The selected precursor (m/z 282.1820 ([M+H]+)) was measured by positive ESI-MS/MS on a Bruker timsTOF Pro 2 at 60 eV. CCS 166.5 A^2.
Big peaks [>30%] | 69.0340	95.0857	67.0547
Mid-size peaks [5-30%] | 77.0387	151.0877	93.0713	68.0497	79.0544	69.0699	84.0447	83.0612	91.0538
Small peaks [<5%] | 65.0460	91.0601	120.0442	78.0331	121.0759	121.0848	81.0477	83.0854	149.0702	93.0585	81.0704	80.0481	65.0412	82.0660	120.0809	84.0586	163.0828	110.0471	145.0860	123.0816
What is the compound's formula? C14H23N3O3. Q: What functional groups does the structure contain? amide. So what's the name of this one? N-(2-{5-[2-(propan-2-yl)oxolan-3-yl]-1,2,4-oxadiazol-3-yl}propan-2-yl)acetamide. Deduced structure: CC(=O)NC(C)(C)c1noc(C2CCOC2C(C)C)n1.
